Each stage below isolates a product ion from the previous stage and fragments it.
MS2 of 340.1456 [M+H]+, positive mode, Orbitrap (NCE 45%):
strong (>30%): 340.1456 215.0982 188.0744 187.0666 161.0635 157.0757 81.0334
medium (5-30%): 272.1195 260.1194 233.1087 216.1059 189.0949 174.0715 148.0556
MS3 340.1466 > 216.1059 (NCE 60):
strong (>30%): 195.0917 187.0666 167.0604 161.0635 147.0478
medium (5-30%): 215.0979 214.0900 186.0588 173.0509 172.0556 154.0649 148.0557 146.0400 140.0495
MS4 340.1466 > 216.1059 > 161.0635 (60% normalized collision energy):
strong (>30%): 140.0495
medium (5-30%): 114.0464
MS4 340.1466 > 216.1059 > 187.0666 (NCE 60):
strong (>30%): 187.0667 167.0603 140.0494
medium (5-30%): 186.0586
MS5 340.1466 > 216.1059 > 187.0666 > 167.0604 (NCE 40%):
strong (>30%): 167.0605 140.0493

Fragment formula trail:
C19H19FN3O2+ -(C6H6NO2)-> C13H13FN2+ -(C3H5N)-> C10H8FN+
C19H19FN3O2+ -(C6H6NO2)-> C13H13FN2+ -(C2H5)-> C11H8FN2+ -(FH)-> C11H7N2+
{"formula": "C19H18FN3O2", "smiles": "O=C(NCc1ccco1)C1CCCN1c1ccnc2c(F)cccc12"}
